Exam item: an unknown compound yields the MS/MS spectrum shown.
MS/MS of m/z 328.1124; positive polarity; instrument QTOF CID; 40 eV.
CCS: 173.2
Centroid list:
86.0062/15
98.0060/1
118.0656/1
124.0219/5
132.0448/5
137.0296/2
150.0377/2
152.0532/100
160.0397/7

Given [M+H]+, one obtains M = 328.1124 - 1.0073 = 327.1051 Da.
Formula: C17H17N3O2S, +3.0 ppm, RDBE 11 (one of 58 candidates at 10 ppm).
With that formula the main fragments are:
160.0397 C9H6NO2+, loss of C8H12N2S
152.0532 C8H10NS+, loss of C9H8N2O2
132.0448 C8H6NO+, loss of C9H12N2OS
124.0219 C6H6NS+, loss of C11H12N2O2
86.0062 C3H4NS+, loss of C14H14N2O2
Possible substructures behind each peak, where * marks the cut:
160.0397 *C(=O)Cc1noc2ccccc12
152.0532 *C1(c2nccs2)CCCC1
132.0448 *Cc1noc2ccccc12
86.0062 *c1nccs1
Annotation: c1ccc2onc(CC(=O)NC3(c4nccs4)CCCC3)c2c1, C17H17N3O2S
